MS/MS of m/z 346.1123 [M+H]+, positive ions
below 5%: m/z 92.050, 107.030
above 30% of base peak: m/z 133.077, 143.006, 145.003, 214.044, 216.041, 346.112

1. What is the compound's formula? C18H17ClFN3O
2. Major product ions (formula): 214.044 C10H10ClFNO+, 143.006 C7H5ClF+
3. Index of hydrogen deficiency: 11
4. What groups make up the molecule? amide; benzene ring; imidazole; aryl fluoride; aryl chloride
5. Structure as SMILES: c1cc(F)c(CC(=O)NCCn2c(C)nc3ccccc32)c(Cl)c1
6. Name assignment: 2-(2-chloro-6-fluorophenyl)-N-[2-(2-methyl-1H-1,3-benzodiazol-1-yl)ethyl]acetamide
7. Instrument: Bruker timsTOF Pro 2
8. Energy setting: stepped 20/40/60 eV
9. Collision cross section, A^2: 171.3
